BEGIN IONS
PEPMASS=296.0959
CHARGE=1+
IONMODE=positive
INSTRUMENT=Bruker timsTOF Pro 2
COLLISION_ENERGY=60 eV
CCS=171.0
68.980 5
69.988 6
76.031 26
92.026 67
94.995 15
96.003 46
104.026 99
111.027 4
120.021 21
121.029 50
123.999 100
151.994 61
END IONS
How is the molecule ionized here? [M+H]+. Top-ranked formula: C14H17NO4S. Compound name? 1-(4-methanesulfinylbenzoyl)-3-methylpyrrolidine-3-carboxylic acid. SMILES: CS(=O)c1ccc(C(=O)N2CCC(C)(C(=O)O)C2)cc1.
